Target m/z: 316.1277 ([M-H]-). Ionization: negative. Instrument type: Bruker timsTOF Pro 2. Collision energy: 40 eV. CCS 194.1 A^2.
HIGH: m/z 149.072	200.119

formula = C14H18F3N3O2
smiles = O=C(NCc1ccc(O)nc1)C1CCCN(CC(F)(F)F)C1
